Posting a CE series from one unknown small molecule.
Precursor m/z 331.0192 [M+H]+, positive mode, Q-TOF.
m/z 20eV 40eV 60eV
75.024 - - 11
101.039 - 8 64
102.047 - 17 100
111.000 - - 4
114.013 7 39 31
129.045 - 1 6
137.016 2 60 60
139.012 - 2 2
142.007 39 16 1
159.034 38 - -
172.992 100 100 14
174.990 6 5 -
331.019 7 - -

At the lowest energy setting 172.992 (C8H7Cl2+) is the base peak; at the highest, 102.047 (C8H6+) is.
Fragments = 172.992 C8H7Cl2+; 159.034 C4H7N4OS+; 142.007 C4H4N3OS+; 137.016 C8H6Cl+; 114.013 C3H4N3S+; 102.047 C8H6+; 101.039 C8H5+; 75.024 C6H3+
Formula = C12H12Cl2N4OS
Smiles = CC(NC(=O)CSc1nnc[nH]1)c1ccc(Cl)cc1Cl
